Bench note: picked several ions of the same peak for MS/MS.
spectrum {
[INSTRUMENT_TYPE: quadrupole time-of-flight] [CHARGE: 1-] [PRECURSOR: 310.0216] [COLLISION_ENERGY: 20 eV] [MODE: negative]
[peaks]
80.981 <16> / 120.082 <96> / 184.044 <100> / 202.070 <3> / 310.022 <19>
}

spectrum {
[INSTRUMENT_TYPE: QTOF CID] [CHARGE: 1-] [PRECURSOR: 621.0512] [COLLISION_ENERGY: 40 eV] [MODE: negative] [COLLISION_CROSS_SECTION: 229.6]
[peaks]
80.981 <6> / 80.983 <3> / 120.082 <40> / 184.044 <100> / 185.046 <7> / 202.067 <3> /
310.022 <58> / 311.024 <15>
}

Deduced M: 311.0289 from 310.0216 as [M-H]-; 311.0292 from 621.0512 as [2M-H]-.
Proposed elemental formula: C13H13NO4S2
Exercise: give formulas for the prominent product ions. from the [M-H]- precursor, 184.044 C8H10NO2S-, 120.082 C8H10N-, 80.981 C4HS-
In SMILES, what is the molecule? Cc1ccc(NS(=O)(=O)c2cc(C(=O)O)cs2)cc1C
